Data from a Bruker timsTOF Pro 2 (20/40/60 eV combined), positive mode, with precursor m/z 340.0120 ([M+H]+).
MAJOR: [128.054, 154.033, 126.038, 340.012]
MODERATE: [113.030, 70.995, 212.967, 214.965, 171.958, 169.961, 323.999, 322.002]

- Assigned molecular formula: C13H14BrN3OS
- Functional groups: amide, pyridine, thiazole, aryl bromide
- Which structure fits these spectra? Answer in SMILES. Cc1nc(CC)sc1C(=O)Nc1ncc(C)cc1Br
